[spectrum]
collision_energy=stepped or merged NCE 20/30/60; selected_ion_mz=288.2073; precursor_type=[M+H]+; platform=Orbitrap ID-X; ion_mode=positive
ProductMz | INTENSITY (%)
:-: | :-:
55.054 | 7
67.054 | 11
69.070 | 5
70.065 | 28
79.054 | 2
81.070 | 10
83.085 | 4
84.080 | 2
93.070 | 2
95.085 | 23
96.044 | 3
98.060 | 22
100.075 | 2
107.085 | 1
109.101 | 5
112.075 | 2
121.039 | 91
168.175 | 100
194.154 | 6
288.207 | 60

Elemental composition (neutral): C17H25N3O. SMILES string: O=C(Nc1ccncc1)N1CCCC1CC1CCCCC1.
